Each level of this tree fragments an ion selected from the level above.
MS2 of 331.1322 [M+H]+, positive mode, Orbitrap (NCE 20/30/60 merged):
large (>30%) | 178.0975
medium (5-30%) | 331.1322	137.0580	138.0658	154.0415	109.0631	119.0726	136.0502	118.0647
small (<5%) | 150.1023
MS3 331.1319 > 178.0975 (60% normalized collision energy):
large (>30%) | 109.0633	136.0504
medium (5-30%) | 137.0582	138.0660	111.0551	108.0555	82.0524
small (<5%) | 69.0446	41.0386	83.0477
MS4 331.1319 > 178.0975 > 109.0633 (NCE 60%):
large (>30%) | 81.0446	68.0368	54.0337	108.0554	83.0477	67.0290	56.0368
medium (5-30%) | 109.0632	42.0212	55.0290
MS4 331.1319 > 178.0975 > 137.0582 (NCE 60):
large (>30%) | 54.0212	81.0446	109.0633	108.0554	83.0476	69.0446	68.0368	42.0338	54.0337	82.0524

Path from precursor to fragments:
C17H20ClN4O+ -(C8H8ClN)-> C9H12N3O+ -(C4H5O)-> C5H7N3+
C17H20ClN4O+ -(C8H8ClN)-> C9H12N3O+ -(C3H5)-> C6H7N3O+
Formula	C17H19ClN4O
Name	3-[4-(2-chlorophenyl)piperazin-1-yl]-1-cyclopropyl-1,2-dihydropyrazin-2-one
Smiles	O=c1c(N2CCN(c3ccccc3Cl)CC2)nccn1C1CC1
